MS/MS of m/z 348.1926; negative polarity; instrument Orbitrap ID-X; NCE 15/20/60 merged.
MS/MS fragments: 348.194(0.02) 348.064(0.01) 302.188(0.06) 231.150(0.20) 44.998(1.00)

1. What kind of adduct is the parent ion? [M+HCOO]-
2. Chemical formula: C17H25N3O2
3. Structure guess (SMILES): NC(=O)CCN(Cc1ccccc1)C(=O)NC1CCCCC1
